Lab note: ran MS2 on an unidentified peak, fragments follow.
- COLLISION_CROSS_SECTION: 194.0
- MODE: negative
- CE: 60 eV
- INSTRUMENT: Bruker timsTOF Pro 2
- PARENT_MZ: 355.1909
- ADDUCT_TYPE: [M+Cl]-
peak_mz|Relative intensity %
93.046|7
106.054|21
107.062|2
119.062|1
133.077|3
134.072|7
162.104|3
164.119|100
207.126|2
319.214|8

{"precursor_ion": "C17H28ClN4O2-", "formula": "C17H28N4O2", "rdbe": "6", "smiles": "CC1CC(CNC(=O)c2c[nH]c(C3CCN(C)CC3)n2)C(C)O1"}
